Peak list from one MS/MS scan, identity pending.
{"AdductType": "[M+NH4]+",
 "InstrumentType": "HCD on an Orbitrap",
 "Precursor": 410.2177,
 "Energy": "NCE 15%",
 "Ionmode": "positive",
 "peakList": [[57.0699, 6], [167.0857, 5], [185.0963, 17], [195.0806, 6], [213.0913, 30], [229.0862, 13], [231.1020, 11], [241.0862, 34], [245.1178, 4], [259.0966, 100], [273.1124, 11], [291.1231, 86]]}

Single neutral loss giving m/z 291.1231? C5H13NO2
Formula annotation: C21H28O7
Ring/double-bond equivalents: 8
What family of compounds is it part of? Prenol lipids / Terpene lactones
Structural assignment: C1(OC)C(C=O)=CCCC(CO)=CC2OC(=O)C(=C)C2C1OC(=O)C(C)CC
